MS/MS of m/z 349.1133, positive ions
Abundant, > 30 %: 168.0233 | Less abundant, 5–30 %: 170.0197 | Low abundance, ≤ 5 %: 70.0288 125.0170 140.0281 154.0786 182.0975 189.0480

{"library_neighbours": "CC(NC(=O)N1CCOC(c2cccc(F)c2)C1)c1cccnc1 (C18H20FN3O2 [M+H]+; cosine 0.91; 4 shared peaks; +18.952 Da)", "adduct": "[M+H]+", "neutral_mass": "348.1056", "candidate_formulas": "C10H17ClN8O4 (-0.3 ppm), C16H17FN4O2S (+1.1 ppm), C9H25N4O4PS2 (+1.6 ppm), C14H19F2N2O4P (+2.8 ppm), C14H22FN2O3PS (-3.6 ppm); 98 CHNOPSFCl formulas within 10 ppm", "formula": "C16H17FN4O2S", "fragments": "182.0975 C10H13FNO+; 125.0170 C5H5N2S+", "rdbe": "10", "smiles": "O=C(Nc1nnc(C2CC2)s1)N1CCOC(c2ccc(F)cc2)C1", "instrument": "Bruker timsTOF Pro 2", "collision_energy": "40 eV", "ccs": "186.6"}
